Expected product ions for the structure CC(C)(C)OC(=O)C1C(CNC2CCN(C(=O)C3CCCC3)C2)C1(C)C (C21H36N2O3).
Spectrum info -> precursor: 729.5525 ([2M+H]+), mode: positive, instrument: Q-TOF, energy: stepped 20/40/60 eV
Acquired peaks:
MAJOR, 30-100% at m/z 195.1497 [C11H19N2O+] / 291.2072 [C17H27N2O2+] / 309.2176 [C17H29N2O3+] / 365.2804 [C21H37N2O3+].
MODERATE, 5-30% at m/z 183.1498 [C10H19N2O+].
MINOR, 0-5% at m/z 87.0922 [C4H11N2+] / 213.1599 [C11H21N2O2+].
Collision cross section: 269.9
